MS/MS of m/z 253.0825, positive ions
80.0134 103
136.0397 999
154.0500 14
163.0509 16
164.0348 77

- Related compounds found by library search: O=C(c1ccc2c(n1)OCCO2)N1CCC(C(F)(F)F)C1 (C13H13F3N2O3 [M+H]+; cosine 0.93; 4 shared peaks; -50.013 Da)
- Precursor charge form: [M+H]+
- neutral_monoisotopic_mass: 252.0746
- Formulas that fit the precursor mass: C8H13FN2O6 (-2.1 ppm), C11H12N2O5 (+2.4 ppm), C9H17O6P (-4.2 ppm), C11H21ClS2 (-8.3 ppm), C11H12F4O2 (-8.4 ppm); 22 CHNOPSFCl formulas within 10 ppm
- Formula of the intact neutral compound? C11H12N2O5
- Major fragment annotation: 164.0348 C8H6NO3+; 136.0397 C7H6NO2+; 80.0134 C4H2NO+
- Functional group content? carboxylic acid, amide, pyridine
- Assigned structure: CC(NC(=O)c1ccc2c(n1)OCCO2)C(=O)O
- Instrument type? Bruker timsTOF Pro 2
- Energy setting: 40 eV
- CCS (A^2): 154.4
